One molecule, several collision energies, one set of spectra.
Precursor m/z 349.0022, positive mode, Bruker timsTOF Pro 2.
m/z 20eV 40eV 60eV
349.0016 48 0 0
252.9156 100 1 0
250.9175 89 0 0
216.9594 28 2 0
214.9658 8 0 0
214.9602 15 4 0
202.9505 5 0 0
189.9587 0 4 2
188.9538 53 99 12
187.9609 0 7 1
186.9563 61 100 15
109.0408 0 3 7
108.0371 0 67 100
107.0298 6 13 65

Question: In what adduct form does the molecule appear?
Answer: [M+H]+
Question: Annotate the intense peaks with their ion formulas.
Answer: 250.9175 C7H5BrFO2S+; 186.9563 C7H5BrF+; 108.0371 C7H5F+; 107.0298 C7H4F+
Question: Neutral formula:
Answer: C12H14BrFN2O2S
Question: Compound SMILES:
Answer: Cc1cc(F)c(Br)cc1S(=O)(=O)N(C)C(C)CC#N
